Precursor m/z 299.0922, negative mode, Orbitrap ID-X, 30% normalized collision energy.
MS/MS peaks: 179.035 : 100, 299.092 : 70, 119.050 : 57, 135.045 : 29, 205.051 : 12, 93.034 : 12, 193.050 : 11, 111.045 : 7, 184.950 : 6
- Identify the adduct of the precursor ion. [M-H]-
- Empirical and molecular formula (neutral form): C17H16O5
- Biosynthetic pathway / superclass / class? Shikimates and Phenylpropanoids / Flavonoids / Flavanones
- Identify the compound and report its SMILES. Cc1c(O)c(C)c2c(c1O)C(=O)CC(c1ccc(O)cc1)O2
- Structure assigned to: Farrerol
- Which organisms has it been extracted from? Rhododendron dauricum, Rhododendron farrerae and others
